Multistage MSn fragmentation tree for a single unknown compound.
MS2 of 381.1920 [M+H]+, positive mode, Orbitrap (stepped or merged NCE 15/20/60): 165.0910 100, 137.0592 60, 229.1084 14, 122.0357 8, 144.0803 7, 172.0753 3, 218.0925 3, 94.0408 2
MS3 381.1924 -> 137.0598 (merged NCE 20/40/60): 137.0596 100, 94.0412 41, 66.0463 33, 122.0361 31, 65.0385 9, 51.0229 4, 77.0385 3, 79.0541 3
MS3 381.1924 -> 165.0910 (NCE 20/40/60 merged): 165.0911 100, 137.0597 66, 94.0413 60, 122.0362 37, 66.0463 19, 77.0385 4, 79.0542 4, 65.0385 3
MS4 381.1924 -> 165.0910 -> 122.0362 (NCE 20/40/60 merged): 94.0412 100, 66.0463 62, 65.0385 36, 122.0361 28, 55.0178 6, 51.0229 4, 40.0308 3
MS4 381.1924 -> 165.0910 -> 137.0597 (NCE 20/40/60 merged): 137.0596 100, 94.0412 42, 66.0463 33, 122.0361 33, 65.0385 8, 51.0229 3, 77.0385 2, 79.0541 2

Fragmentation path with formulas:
C21H25N4O3+ -(C13H16N4O)-> C8H9O2+
C21H25N4O3+ -(C11H12N4O)-> C10H13O2+ -(C3H7)-> C7H6O2+
C21H25N4O3+ -(C11H12N4O)-> C10H13O2+ -(C2H4)-> C8H9O2+
formula	C21H24N4O3
name	1-(3,4-dimethylphenyl)-N-(3-ethoxy-4-methoxybenzyl)-1H-1,2,3-triazole-4-carboxamide
smiles	CCOc1cc(CNC(=O)c2cn(-c3ccc(C)c(C)c3)nn2)ccc1OC
